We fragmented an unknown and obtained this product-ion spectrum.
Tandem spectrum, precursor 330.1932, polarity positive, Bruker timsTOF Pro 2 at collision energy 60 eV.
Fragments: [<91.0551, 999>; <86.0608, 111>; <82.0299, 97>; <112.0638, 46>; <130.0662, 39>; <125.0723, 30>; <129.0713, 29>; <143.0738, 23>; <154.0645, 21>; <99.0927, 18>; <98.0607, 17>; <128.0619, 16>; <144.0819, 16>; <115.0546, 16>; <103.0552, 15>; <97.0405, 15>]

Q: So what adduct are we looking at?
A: [M+H]+
Q: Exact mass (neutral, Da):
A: 329.1852
Q: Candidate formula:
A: C17H23N5O2
Q: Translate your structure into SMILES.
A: CCC(CNC(=O)c1cn(CC(=O)N(C)C)nn1)c1ccccc1
